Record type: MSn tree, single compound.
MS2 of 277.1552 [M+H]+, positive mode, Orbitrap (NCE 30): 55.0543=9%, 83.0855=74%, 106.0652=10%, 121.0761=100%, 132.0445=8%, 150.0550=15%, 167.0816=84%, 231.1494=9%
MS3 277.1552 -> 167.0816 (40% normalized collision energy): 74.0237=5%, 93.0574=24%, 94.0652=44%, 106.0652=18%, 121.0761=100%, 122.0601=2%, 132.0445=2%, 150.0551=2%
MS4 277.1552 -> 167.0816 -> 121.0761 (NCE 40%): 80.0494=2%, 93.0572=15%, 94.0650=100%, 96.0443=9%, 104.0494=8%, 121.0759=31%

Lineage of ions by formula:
C15H21N2O3+ -(C7H10O)-> C8H11N2O2+ -(CH2O2)-> C7H9N2+
1. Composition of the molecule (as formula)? C15H20N2O3
2. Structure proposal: C1CCCC(C(=O)NC(Cc2ccccn2)C(=O)O)C1
